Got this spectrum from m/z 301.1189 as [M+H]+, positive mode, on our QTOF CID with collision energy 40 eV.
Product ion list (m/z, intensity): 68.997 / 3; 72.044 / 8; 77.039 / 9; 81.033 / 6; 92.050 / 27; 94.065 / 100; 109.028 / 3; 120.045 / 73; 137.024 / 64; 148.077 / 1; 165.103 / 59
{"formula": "C16H16N2O4", "smiles": "CCNC(=O)c1cccc(NC(=O)c2c(O)cccc2O)c1"}
